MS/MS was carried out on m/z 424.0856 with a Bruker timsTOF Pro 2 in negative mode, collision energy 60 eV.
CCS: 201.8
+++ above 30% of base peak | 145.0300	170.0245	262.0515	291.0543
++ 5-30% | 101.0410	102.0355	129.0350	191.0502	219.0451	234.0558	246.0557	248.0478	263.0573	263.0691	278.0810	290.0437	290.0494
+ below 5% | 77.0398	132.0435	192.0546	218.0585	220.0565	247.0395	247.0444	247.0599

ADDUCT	[M-H]-
FORMULA	C22H19NO6S
GROUPS	lactam, sulfone, methoxy, benzene ring
SMILES	COc1cccc(C2c3c(oc4ccccc4c3=O)C(=O)N2C2CCS(=O)(=O)C2)c1
